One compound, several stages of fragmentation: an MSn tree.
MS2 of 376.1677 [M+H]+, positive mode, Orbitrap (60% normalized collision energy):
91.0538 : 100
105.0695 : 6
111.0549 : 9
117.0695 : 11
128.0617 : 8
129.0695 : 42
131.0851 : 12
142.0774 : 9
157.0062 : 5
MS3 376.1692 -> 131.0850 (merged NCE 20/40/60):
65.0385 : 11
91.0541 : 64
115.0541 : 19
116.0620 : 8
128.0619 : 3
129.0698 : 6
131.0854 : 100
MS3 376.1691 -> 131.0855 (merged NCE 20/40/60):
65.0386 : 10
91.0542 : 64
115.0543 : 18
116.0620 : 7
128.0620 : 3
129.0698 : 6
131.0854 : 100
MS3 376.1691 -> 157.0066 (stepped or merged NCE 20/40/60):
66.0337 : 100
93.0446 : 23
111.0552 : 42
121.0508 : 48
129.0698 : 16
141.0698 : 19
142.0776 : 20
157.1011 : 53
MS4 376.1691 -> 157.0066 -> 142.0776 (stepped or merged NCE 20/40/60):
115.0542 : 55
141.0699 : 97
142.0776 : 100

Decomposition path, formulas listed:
C19H26N3O3S+ -(C9H15N3O3S)-> C10H11+
C19H26N3O3S+ -(C9H15N3O3S)-> C10H11+
C19H26N3O3S+ -(C14H21NO)-> C5H5N2O2S+
Which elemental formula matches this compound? C19H25N3O3S
What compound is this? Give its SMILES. CN(C)S(=O)(=O)c1ccc(NCC2(c3ccccc3)CCOCC2)nc1
